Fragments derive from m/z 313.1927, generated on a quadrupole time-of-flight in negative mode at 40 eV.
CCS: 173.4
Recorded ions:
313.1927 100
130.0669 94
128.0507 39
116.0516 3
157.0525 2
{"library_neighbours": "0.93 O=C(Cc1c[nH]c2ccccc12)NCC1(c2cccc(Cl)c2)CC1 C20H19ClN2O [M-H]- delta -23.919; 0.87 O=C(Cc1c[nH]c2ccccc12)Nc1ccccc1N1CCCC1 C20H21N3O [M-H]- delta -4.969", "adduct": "[M-H]-", "formula": "C19H26N2O2", "fragments": "130.0669 C9H8N-; 128.0507 C9H6N-", "smiles": "CC1(C)CCC(CCNC(=O)Cc2c[nH]c3ccccc23)OC1"}
